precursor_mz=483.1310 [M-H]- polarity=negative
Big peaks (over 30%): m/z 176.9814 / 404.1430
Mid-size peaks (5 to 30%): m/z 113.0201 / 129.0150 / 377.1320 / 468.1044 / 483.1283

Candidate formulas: C24H22F2N4O3S (+0.4 ppm), C17H28F4O9S (-1.5 ppm), C16H32ClF2N2O6PS (+1.5 ppm); 209 CHNOPSFCl formulas within 5 ppm. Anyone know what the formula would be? C24H22F2N4O3S. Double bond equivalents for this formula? 15. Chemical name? 4-[5-(3,5-DIFLUOROBENZENESULFONAMIDO)-1-METHYL-1H-1,3-BENZODIAZOL-2-YL]-N-(PROPAN-2-YL)BENZAMIDE. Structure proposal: CC(C)NC(=O)c1ccc(-c2nc3cc(NS(=O)(=O)c4cc(F)cc(F)c4)ccc3n2C)cc1. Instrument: Orbitrap ID-X. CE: NCE 45%.
